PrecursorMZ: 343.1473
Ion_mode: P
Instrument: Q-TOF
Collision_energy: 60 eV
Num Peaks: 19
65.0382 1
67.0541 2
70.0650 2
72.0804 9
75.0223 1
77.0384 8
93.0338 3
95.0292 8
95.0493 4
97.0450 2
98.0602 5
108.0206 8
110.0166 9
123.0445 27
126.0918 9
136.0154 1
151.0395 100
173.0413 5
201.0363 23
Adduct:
[M+H]+
Exact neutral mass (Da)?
342.1391
PRECURSOR_FORMULA:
C16H21F2N2O4+
Product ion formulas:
201.0363 C9H7F2O3+; 126.0918 C7H12NO+; 123.0445 C7H7O2+; 77.0384 C6H5+; 72.0804 C4H10N+
Fragment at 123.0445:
C7H7O2+
Determine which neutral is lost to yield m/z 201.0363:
C7H14N2O
Key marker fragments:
77.0384 = phenyl
Formula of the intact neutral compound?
C16H20F2N2O4
Degree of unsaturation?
7
Predicted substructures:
amide, methoxy, benzene ring, pyrrolidine
Structure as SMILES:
COc1cc(C(=O)NCCC(=O)N2CCCC2)ccc1OC(F)F
